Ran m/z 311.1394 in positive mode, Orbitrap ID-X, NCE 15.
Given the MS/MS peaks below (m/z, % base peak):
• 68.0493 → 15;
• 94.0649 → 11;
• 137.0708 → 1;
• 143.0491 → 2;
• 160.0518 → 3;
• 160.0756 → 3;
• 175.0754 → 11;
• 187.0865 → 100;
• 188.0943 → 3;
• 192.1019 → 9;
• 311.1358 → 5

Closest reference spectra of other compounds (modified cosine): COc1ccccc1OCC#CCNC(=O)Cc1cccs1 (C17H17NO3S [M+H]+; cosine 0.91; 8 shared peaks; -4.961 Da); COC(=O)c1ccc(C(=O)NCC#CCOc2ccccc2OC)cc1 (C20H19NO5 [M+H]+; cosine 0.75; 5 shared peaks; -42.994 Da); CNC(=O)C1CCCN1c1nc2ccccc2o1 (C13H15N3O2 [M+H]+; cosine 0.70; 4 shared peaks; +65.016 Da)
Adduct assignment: [M+H]+
Candidate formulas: C18H18N2O3 (+1.2 ppm), C13H21F3N2OS (-1.8 ppm), C8H19FN8O2S (-4.7 ppm); 21 CHNOPSFCl formulas within 5 ppm
Chemical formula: C18H18N2O3
Note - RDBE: 11
What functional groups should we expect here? methoxy, urea, benzene ring, alkyne
Q: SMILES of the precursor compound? COc1ccccc1OCC#CCNC(=O)Nc1ccccc1
